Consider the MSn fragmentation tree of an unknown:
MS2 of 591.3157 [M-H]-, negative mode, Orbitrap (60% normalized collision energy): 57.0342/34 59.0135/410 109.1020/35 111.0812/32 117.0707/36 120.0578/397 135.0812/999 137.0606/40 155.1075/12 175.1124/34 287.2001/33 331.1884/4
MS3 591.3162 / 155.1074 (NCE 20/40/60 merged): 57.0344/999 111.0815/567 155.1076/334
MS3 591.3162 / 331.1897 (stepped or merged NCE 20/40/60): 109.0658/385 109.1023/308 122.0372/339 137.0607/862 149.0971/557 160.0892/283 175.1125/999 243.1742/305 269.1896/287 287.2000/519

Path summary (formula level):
C32H47O10-, minus C23H32O8 gives C9H15O2-
C32H47O10-, minus C12H20O6 gives C20H27O4-
Question: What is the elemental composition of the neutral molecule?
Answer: C32H48O10
Question: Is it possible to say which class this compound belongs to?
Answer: Lipids and lipid-like molecules > Prenol lipids > Triterpenoids
Question: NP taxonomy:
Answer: Terpenoids; Triterpenoids
Question: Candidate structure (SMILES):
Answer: CC(=O)OC(C)(C)CCC(=O)C(C)(O)C1C(O)CC2(C)C3CC=C(C(C)(C)C(=O)O)C(CC(=O)O)C3(C)C(=O)CC12C
